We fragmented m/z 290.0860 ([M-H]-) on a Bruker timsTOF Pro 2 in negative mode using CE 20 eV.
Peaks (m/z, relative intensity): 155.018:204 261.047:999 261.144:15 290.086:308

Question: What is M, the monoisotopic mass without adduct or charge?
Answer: 291.0929
Question: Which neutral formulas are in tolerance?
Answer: C15H17NO3S (+1.2 ppm), C7H13F4N5O3 (-7.5 ppm), C12H19Cl2N3O (+9.5 ppm), C9H17ClF3N3O2 (-9.8 ppm); 31 CHNOPSFCl formulas within 10 ppm
Question: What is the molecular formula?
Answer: C15H17NO3S
Question: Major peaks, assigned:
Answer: 261.047 C13H11NO3S-; 155.018 C7H7O2S-
Question: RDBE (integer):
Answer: 8
Question: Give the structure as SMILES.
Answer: CCOc1ccc(NS(=O)(=O)c2cccc(C)c2)cc1
